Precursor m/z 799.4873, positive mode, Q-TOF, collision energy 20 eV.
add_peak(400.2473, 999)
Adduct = [2M+H]+
Formula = C20H29N7O2
Rdbe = 10
